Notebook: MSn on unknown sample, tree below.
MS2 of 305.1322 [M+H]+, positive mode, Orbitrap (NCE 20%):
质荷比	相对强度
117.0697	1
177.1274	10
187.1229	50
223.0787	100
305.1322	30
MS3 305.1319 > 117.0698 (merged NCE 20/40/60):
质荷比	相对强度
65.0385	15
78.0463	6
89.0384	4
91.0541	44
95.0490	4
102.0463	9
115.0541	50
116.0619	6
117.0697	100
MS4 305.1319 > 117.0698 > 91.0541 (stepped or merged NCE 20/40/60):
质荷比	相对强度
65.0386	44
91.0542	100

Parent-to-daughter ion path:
C16H21N2O2S+ -(C7H12N2O2S)-> C9H9+ -(C2H2)-> C7H7+
Deduce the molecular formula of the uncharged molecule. C16H20N2O2S. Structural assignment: Cc1ccn(S(=O)(=O)c2ccc(C3CCCCC3)cc2)n1.
